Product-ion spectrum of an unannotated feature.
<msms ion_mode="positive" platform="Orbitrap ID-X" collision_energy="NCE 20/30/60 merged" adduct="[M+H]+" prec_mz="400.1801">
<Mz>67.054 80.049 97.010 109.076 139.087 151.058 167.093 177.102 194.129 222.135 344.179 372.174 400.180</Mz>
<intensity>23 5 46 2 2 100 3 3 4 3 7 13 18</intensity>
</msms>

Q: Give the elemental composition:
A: C20H25N5O2S
Q: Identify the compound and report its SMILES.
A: O=C1CCCN1Cc1cn(C2CN(C(=O)C3(c4cccs4)CCCC3)C2)nn1
